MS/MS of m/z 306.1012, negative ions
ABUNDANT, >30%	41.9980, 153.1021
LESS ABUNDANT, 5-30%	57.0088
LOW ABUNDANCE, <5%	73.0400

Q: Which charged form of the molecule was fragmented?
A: [M-H]-
Q: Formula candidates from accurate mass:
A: C15H18ClN3O2 (-0.9 ppm), C8H17F4N5OS (-1.7 ppm), C12H19ClFN3O3 (-4.6 ppm); 19 CHNOPSFCl formulas within 5 ppm
Q: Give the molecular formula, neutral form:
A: C15H18ClN3O2
Q: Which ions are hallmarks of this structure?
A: 41.9980 = cyanate
Q: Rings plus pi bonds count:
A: 8
Q: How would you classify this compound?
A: Benzenoids > Benzene and substituted derivatives > N-phenylureas
Q: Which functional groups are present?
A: amide, urea, benzene ring, aryl chloride
Q: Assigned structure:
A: O=C(NNC(=O)C1C2CCCCC21)Nc1ccc(Cl)cc1
Q: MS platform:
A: Orbitrap ID-X
Q: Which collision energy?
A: 60% (normalized)
